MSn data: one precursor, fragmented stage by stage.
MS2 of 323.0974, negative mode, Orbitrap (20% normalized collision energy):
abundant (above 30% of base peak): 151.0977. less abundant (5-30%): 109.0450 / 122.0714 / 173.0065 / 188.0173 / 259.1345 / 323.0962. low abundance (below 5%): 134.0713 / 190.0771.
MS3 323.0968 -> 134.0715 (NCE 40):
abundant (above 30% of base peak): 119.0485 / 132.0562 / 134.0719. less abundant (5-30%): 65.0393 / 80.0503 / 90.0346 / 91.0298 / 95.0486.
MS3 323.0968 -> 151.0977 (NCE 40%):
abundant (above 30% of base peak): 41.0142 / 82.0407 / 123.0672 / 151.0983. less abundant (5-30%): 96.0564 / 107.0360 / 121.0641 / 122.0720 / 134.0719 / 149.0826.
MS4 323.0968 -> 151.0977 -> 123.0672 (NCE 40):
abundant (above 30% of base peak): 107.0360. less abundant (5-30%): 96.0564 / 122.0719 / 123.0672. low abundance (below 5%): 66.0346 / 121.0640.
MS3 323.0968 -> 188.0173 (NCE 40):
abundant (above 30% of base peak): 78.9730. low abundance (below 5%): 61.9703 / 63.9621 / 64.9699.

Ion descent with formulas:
C14H16FN4O2S- -(C7H8FNO2S)-> C7H8N3-
ADDUCT: [M-H]-
FORMULA: C14H17FN4O2S
NAME: 3-{1-[(3-FLUOROPHENYL)METHANESULFONYL]PYRROLIDIN-2-YL}-5-METHYL-4H-1,2,4-TRIAZOLE
SMILES: Cc1nc(C2CCCN2S(=O)(=O)Cc2cccc(F)c2)n[nH]1
